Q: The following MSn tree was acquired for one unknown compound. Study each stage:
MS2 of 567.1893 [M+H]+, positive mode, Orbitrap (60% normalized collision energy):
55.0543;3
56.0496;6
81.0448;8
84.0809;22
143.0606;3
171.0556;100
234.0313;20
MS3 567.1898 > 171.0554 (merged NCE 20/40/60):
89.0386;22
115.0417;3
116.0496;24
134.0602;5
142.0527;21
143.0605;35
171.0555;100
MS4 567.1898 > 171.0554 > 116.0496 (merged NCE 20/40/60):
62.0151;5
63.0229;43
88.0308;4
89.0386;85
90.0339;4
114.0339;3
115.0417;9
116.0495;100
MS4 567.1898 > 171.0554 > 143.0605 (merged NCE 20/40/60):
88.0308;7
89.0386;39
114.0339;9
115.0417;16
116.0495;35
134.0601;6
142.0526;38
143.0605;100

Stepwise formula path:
C27H26F3N8OS+ -(C17H19F3N6S)-> C10H7N2O+ -(C2HNO)-> C8H6N+
C27H26F3N8OS+ -(C17H19F3N6S)-> C10H7N2O+ -(CO)-> C9H7N2+
Q: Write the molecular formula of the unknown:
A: C27H25F3N8OS
Q: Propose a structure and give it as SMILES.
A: N#Cc1cc2cc(CN3CCC(Nc4ncnc5sc(CC(F)(F)F)cc45)CC3)c(O)cc2n1Cc1cn[nH]c1
